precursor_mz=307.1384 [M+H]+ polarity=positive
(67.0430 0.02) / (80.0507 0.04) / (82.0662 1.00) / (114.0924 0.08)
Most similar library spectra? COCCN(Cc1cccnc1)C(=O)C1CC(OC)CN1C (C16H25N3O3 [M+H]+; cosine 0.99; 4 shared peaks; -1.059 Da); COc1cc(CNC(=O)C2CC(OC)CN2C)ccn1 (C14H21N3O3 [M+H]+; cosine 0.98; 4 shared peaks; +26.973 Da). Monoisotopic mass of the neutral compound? 306.1304. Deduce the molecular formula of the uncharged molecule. C12H17F3N4O2. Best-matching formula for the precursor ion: C12H18F3N4O2+. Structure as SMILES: COC1CC(C(=O)Nc2ccn(CC(F)(F)F)n2)N(C)C1. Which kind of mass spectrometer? Bruker timsTOF Pro 2. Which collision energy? 60 eV. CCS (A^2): 162.3.
